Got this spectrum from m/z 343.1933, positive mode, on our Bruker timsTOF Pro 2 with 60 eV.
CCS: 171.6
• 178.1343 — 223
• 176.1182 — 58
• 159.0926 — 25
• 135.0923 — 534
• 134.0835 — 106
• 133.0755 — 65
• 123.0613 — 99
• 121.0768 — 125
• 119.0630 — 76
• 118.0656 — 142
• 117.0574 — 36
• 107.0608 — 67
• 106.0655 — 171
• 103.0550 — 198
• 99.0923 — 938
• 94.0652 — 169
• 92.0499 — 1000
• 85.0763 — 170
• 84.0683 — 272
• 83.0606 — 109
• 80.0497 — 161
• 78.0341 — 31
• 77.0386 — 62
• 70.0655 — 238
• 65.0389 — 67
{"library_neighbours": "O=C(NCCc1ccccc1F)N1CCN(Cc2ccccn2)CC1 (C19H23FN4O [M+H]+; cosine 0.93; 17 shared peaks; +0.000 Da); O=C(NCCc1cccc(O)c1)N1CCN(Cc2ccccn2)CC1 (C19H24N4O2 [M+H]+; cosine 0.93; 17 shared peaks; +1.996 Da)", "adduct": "[M+H]+", "candidate_formulas": "C19H23FN4O (+1.3 ppm), C16H24F2N4O2 (-2.1 ppm), C22H22N4 (+4.6 ppm); 42 CHNOPSFCl formulas within 10 ppm", "formula": "C19H23FN4O", "fragments": "178.1343 C10H16N3+; 99.0923 C5H11N2+; 92.0499 C6H6N+; 84.0683 C4H8N2+; 70.0655 C4H8N+", "smiles": "O=C(NCCc1cccc(F)c1)N1CCN(Cc2ccccn2)CC1", "name": "N-[2-(3-fluorophenyl)ethyl]-4-[(pyridin-2-yl)methyl]piperazine-1-carboxamide"}
